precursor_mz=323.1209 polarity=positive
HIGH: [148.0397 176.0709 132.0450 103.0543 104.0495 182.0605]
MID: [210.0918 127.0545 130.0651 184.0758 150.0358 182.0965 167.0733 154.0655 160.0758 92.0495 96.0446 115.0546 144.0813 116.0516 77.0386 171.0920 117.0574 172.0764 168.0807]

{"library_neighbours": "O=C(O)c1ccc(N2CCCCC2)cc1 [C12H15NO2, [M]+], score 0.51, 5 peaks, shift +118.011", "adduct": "[M+H]+", "candidate_formulas": "C11H19F5N2OS (-0.6 ppm), C16H16F2N2O3 (+2.2 ppm), C19H15FN2O2 (+5.8 ppm), C10H19ClN6O4 (-6.2 ppm), C11H14F4N6O (-9.0 ppm); 60 CHNOPSFCl formulas within 10 ppm", "formula": "C16H16F2N2O3", "diagnostic_ions": "77.0386 = phenyl", "smiles": "CCc1ncoc1C(=O)N1CCCc2cccc(OC(F)F)c21", "instrument": "Bruker timsTOF Pro 2", "collision_energy": "60 eV", "ccs": "166.6"}
